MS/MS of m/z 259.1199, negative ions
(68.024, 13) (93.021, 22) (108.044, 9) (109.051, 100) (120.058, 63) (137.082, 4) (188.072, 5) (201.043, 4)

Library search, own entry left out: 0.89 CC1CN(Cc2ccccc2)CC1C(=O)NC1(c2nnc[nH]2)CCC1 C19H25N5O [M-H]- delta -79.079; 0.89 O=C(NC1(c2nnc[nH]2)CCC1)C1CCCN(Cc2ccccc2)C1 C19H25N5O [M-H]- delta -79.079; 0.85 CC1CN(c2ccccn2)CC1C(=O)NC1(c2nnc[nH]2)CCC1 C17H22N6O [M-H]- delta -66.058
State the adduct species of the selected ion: [M-H]-
Candidate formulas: C13H16N4O2 (-0.6 ppm), C8H17ClN8 (+2.7 ppm), C8H16F4N4O (+4.4 ppm), C10H17FN4O3 (-5.0 ppm), C12H21ClN2O2 (-7.6 ppm); 14 CHNOPSFCl formulas within 10 ppm
Which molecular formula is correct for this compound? C13H16N4O2
Give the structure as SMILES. CCc1occc1C(=O)NC1(c2nnc[nH]2)CCC1
Which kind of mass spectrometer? Bruker timsTOF Pro 2
Energy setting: 40 eV
Collision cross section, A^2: 170.8
